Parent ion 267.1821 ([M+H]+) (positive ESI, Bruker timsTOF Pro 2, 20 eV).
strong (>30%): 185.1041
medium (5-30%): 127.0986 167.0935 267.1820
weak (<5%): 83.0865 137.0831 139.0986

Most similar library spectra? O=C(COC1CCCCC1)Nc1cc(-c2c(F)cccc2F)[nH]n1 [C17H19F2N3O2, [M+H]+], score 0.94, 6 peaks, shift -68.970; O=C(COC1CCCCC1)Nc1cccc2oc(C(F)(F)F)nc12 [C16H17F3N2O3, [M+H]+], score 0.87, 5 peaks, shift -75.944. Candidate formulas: C13H22N4O2 (+2.1 ppm), C10H23FN4O3 (-2.2 ppm), C11H27N2O3P (-4.2 ppm), C12H27ClN2O2 (-4.8 ppm); 6 CHNOPSFCl formulas within 10 ppm. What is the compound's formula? C13H22N4O2. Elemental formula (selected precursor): C13H23N4O2+. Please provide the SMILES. CC(C)c1nnc(NC(=O)COC2CCCCC2)[nH]1.
